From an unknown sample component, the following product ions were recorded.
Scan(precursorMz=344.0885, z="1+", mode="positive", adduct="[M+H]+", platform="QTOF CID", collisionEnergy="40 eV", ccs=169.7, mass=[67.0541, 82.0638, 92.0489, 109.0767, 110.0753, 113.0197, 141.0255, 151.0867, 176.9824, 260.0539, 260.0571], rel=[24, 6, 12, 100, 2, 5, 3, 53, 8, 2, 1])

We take [M+H]+, so the intact neutral weighs 344.0885 - 1.0073 = 343.0812 Da.
Elemental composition C14H15F2N3O3S (+2.9 ppm, RDBE 8), picked from 89 formulas within 10 ppm.
Main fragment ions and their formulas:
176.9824 C6H3F2O2S+, loss of C8H13N3O
151.0867 C8H11N2O+, loss of C6H5F2NO2S
113.0197 C6H3F2+, loss of C8H13N3O3S
82.0638 C5H8N+, loss of C9H8F2N2O3S
67.0541 C5H7+, loss of C9H9F2N3O3S
Substructures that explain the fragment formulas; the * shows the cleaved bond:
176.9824 *S(=O)(=O)c1cc(F)ccc1F
151.0867 *C1(c2noc(C)n2)CCCC1
113.0197 *c1cc(F)ccc1F
82.0638 *NC1(*)CCCC1
The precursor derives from 2,5-difluoro-N-[1-(5-methyl-1,2,4-oxadiazol-3-yl)cyclopentyl]benzene-1-sulfonamide (C14H15F2N3O3S), SMILES Cc1nc(C2(NS(=O)(=O)c3cc(F)ccc3F)CCCC2)no1.
